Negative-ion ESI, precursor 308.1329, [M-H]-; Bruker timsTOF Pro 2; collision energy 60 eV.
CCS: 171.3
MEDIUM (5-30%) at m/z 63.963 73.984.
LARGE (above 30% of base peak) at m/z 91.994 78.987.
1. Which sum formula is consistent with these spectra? C16H23NO3S
2. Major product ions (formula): 91.994 C2H4O2S-; 78.987 CH3O2S-; 73.984 C2H2OS-; 63.963 O2S-
3. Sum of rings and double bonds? 6
4. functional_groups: amide; sulfone; benzene ring
5. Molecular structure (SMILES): CC(C(=O)NC1CCCCC1c1ccccc1)S(C)(=O)=O
